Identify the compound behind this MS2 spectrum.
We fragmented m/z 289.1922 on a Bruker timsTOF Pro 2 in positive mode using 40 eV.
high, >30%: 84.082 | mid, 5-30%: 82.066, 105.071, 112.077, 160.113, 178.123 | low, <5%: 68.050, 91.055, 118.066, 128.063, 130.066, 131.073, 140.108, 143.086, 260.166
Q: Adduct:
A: [M+H]+
Q: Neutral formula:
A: C17H24N2O2
Q: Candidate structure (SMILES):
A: CC1CN(C(=O)C2(C)CCNC2)CC(c2ccccc2)O1
